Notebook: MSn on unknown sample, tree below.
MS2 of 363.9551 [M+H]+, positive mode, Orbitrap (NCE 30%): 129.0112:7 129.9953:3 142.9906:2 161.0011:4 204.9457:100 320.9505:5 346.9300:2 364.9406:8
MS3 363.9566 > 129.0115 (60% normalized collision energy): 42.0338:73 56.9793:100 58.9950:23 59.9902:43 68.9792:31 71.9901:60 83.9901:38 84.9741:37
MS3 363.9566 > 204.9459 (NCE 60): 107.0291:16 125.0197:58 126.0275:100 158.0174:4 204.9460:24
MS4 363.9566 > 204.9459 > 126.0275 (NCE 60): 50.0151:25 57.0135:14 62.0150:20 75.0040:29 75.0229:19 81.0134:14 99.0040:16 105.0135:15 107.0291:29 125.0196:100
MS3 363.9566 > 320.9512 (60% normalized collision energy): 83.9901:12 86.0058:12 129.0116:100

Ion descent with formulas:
C11H9BrF2N3O2S+ -(C7H4BrF2NO)-> C4H5N2OS+
C11H9BrF2N3O2S+ -(C4H5N3O2S)-> C7H4BrF2+ -(Br)-> C7H4F2+
C11H9BrF2N3O2S+ -(CHNO)-> C10H8BrF2N2OS+
formula	C11H8BrF2N3O2S
smiles	O=C(N)c1c(OCc2c(F)cc(Br)cc2F)nsc1N
